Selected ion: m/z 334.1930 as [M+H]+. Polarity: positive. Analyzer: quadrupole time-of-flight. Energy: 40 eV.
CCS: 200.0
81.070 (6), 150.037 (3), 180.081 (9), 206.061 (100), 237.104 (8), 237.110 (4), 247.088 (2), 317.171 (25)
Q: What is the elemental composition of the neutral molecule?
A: C18H24FN3O2
Q: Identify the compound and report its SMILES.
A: CN(C(=O)c1cc(N2CCCC2=O)ccc1F)C1CCC(N)CC1
